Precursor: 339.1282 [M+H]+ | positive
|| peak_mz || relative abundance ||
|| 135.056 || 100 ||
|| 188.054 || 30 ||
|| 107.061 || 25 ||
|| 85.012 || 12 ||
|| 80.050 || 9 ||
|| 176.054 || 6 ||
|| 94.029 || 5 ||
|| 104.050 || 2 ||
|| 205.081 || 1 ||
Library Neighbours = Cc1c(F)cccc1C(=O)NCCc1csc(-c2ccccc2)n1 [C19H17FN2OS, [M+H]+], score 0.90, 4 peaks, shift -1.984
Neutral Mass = 338.1201
Formula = C18H18N4OS
Smiles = Cc1ncc(C(=O)NCCc2csc(-c3ccccc3)n2)c(C)n1
Instrument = Bruker timsTOF Pro 2
Collision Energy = 40 eV
Ccs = 182.5
